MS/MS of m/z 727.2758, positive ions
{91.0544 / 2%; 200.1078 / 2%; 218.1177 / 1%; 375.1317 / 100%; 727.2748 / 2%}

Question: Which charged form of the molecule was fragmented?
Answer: [2M+Na]+
Question: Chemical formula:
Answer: C20H20N2O4
Question: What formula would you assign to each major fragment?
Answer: 375.1317 C20H20N2NaO4+
Question: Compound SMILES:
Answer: O=C(c1cc(-c2ccco2)on1)N1CCCC(CO)(c2ccccc2)C1
Question: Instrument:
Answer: Bruker timsTOF Pro 2
Question: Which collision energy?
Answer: stepped 20/40/60 eV
Question: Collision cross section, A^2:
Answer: 272.5
